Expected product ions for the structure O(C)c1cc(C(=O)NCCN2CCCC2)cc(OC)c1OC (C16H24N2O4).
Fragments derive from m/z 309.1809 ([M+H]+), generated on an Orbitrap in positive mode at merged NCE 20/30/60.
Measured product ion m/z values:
99.0674 9
137.0593 6
152.0465 6
177.0783 17
195.0651 25
222.1124 14
238.1076 100
309.1808 39
